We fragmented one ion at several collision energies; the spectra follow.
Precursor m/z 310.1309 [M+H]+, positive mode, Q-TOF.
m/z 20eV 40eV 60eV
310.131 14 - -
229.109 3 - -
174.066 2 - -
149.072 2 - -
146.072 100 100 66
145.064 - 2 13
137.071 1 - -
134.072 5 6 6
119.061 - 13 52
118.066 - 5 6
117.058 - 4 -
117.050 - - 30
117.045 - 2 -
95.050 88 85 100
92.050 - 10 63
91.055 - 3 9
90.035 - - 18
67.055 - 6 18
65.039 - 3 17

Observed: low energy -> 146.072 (C8H8N3+) base peak; high energy -> 95.050 (C6H7O+) base peak.
Fragments: 146.072 C8H8N3+; 119.061 C7H7N2+; 95.050 C6H7O+; 67.055 C5H7+; 65.039 C5H5+
Formula: C16H15N5O2
Smiles: Cc1cnc2c(cnn2Cc2nc(C(C)c3ccco3)no2)c1
Name: 3-[1-(furan-2-yl)ethyl]-5-({5-methyl-1H-pyrazolo[3,4-b]pyridin-1-yl}methyl)-1,2,4-oxadiazole
